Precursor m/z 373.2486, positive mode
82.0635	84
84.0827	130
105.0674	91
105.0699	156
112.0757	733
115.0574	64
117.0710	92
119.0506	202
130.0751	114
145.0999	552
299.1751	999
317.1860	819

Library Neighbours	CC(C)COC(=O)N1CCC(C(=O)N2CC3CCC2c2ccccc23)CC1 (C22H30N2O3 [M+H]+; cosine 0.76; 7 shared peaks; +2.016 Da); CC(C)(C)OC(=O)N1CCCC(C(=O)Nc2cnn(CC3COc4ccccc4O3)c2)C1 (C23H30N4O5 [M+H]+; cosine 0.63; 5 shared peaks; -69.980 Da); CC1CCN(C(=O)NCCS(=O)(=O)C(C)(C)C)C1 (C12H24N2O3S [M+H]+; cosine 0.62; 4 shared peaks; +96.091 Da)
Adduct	[M+H]+
Formula	C22H32N2O3
Fragments	317.1860 C18H25N2O3+, 299.1751 C18H23N2O2+, 145.0999 C11H13+, 119.0506 C8H7O+, 117.0710 C9H9+, 112.0757 C6H10NO+, 105.0699 C8H9+, 84.0827 C5H10N+
Diagnostic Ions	84.0827 = tetrahydropyridinium (piperidine type)
Groups	amide, carbamate, benzene ring, piperidine, pyrrolidine
Smiles	Cc1ccccc1C1CCCN1C(=O)C1CCN(C(=O)OC(C)(C)C)CC1
Instrument	Bruker timsTOF Pro 2
Collision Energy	stepped 20/40/60 eV
Ccs	197.4
